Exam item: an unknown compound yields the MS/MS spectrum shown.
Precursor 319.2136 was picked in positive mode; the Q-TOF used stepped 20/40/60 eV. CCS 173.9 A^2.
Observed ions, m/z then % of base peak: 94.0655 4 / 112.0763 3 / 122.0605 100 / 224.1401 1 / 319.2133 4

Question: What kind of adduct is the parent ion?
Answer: [M+H]+
Question: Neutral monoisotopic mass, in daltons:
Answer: 318.2056
Question: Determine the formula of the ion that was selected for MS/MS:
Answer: C17H27N4O2+
Question: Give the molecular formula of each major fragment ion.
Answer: 122.0605 C7H8NO+, 94.0655 C6H8N+
Question: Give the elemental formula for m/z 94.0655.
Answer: C6H8N+
Question: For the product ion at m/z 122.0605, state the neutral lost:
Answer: C10H19N3O
Question: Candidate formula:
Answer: C17H26N4O2
Question: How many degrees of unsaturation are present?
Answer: 7
Question: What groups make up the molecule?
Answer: amide, urea, piperidine, piperazine
Question: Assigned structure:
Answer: Cc1ccc(C(=O)N2CCN(C(=O)N3CCCCC3)CC2)n1C
